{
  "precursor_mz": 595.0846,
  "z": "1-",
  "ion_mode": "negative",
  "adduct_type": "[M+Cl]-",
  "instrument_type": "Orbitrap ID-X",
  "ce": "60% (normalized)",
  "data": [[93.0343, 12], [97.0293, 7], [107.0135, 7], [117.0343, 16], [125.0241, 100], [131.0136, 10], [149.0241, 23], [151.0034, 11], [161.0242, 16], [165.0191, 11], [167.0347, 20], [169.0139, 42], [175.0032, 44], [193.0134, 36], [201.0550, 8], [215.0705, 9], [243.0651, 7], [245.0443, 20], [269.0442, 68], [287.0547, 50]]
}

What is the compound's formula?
C26H24O14
Which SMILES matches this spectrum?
O=C(OC1C(c2c(O)cc(O)c(C(=O)c3ccc(O)cc3)c2O)OC(CO)C(O)C1O)c1cc(O)c(O)c(O)c1
